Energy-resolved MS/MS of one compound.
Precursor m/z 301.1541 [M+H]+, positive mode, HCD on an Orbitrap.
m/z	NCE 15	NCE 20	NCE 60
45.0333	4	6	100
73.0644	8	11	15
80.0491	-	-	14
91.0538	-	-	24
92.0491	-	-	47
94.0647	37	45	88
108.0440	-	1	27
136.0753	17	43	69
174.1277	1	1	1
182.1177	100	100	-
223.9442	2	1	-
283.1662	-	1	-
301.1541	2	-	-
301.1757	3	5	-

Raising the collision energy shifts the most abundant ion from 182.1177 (C10H16NO2+) to 45.0333 (C2H5O+).
What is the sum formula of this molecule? C17H20N2O3
Translate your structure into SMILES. CCOCCOc1ccccc1NC(=O)Nc1ccccc1
